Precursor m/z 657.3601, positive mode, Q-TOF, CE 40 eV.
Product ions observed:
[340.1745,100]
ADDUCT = [2M+Na]+
FORMULA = C16H23N5O2
FRAGMENTS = 340.1745 C16H23N5NaO2+
